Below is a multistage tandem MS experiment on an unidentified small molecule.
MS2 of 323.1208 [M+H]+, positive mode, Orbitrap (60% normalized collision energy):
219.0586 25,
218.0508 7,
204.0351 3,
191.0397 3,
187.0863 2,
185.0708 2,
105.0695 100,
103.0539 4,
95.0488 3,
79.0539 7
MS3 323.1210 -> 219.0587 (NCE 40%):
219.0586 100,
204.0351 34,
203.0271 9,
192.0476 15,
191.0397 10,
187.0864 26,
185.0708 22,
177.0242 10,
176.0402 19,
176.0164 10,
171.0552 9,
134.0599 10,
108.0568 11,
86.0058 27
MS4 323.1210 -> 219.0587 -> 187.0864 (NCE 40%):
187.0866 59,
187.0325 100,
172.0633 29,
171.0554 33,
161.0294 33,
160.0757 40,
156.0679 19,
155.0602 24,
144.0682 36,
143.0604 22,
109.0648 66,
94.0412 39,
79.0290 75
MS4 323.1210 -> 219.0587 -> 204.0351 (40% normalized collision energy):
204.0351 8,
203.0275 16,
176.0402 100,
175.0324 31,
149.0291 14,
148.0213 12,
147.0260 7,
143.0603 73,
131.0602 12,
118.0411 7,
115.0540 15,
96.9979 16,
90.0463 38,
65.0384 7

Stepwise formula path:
C19H19N2OS+ -(C8H8)-> C11H11N2OS+ -(S)-> C11H11N2O+
C19H19N2OS+ -(C8H8)-> C11H11N2OS+ -(CH3)-> C10H8N2OS+
1. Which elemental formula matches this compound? C19H18N2OS
2. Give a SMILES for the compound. COc1ccc(-c2ccc(SCc3ccccc3C)nn2)cc1
